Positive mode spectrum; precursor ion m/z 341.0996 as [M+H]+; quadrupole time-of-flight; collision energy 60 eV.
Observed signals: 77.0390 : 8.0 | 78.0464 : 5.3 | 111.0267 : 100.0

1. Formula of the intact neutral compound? C15H20N2O3S2
2. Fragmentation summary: 111.0267 C6H7S+; 78.0464 C6H6+; 77.0390 C6H5+
3. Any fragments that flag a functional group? 77.0390 = phenyl
4. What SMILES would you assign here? COc1cc(NCc2ccc(C)s2)ccc1S(=O)(=O)N(C)C
5. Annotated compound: 2-methoxy-N,N-dimethyl-4-{[(5-methylthiophen-2-yl)methyl]amino}benzene-1-sulfonamide
